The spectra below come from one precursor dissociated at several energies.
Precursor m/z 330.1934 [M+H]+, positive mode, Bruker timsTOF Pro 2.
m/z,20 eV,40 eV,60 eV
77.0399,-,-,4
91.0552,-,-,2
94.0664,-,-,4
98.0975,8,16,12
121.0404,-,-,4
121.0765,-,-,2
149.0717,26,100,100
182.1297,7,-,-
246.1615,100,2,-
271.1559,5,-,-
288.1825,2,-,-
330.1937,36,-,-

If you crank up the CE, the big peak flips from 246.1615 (C14H20N3O+) to 149.0717 (C8H9N2O+).
fragments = 246.1615 C14H20N3O+, 149.0717 C8H9N2O+, 98.0975 C6H12N+
formula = C17H23N5O2
smiles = Cc1nc(C2CCCCCN2C(=O)c2[nH]nc3c2CCCC3)no1
